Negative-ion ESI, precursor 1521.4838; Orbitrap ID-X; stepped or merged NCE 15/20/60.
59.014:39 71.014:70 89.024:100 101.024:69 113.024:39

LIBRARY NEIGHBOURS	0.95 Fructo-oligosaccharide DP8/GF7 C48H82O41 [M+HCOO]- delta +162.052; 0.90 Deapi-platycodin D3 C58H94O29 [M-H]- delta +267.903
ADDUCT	[M+HCOO]-
FORMULA	C54H92O46
FRAGMENTS	101.024 C4H5O3-, 89.024 C3H5O3-, 71.014 C3H3O2-
DIAGNOSTIC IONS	113.024 = hexuronic-acid or hexose ring fragment, 59.014 = acetate or sugar cross-ring ion
SMILES	OCC1OC(OC2(COC3(COC4(COC5(COC6(COC7(COC8(COC9(CO)OC(CO)C(O)C9O)OC(CO)C(O)C8O)OC(CO)C(O)C7O)OC(CO)C(O)C6O)OC(CO)C(O)C5O)OC(CO)C(O)C4O)OC(CO)C(O)C3O)OC(CO)C(O)C2O)C(O)C(O)C1O
NAME	Fructo-oligosaccharide DP9/GF8
